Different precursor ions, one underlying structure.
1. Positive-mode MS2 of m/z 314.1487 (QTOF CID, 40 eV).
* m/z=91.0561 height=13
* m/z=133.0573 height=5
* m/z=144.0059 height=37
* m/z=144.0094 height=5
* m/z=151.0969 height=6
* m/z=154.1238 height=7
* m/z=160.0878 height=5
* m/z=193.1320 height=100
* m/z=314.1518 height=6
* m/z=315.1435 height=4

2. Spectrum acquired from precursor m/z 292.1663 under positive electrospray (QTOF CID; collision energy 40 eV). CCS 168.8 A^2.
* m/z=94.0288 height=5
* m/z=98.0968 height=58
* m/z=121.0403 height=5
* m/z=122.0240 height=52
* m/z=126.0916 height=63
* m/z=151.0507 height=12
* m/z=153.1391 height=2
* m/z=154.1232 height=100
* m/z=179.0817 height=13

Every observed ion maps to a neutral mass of 291.1595 from 314.1487 as [M+Na]+; 291.1590 from 292.1663 as [M+H]+.
Formula	C15H21N3O3
Fragments	from the [M+Na]+ precursor, 193.1320 C9H18N2NaO+, 160.0878 C9H10N3+, 154.1238 C9H16NO+, 151.0969 C7H14NNaO+, 144.0059 C6H3NNaO2+
Smiles	O=C(NCCCN1CCCCCC1=O)c1cccnc1O
